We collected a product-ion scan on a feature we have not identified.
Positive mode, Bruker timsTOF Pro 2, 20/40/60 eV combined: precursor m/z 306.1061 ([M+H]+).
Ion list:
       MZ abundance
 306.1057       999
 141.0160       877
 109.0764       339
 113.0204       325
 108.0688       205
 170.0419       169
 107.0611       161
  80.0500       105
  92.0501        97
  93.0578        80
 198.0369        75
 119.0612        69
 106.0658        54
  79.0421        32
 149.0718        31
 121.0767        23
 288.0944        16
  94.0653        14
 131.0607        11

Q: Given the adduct [M+H]+, what is the neutral mass? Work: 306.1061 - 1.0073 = 305.0988 Da.
We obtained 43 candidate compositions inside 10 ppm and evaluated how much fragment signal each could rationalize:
C10H11N9O3 +1.1 ppm, 100%
C15H13F2N3O2 +4.1 ppm, 100%
C9H15N5O7 +5.5 ppm, 100%
Same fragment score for C15H13F2N3O2 and C10H11N9O3; reported formula C15H13F2N3O2 (error +4.1 ppm, RDBE 10).
Proposed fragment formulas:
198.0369 C9H6F2NO2+, loss of C6H8N2
170.0419 C8H6F2NO+, loss of C7H8N2O
141.0160 C7H3F2O+, loss of C8H11N3O
113.0204 C6H3F2+, loss of C9H11N3O2
109.0764 C6H9N2+, loss of C9H5F2NO2
93.0578 C6H7N+, loss of C9H7F2N2O2
80.0500 C5H6N+, loss of C10H8F2N2O2
79.0421 C5H5N+, loss of C10H9F2N2O2
Interpreted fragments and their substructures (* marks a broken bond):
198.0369 *C(=O)CNC(=O)c1cc(F)cc(F)c1
170.0419 *CNC(=O)c1cc(F)cc(F)c1
141.0160 *C(=O)c1cc(F)cc(F)c1
113.0204 *c1cc(F)cc(F)c1
Compound: O=C(CNC(=O)c1cc(F)cc(F)c1)NCc1ccncc1; Formula: C15H13F2N3O2
Caveat: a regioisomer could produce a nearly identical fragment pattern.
